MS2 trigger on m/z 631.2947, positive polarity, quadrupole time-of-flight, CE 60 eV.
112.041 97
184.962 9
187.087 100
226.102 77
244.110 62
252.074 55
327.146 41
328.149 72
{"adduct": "[2M+Na]+", "neutral_mass": "304.1535", "formula": "C15H20N4O3", "precursor_ion": "C30H40N8NaO6+", "smiles": "CC(O)CNC(=O)NCC(C)c1nc(-c2ccccc2)no1"}
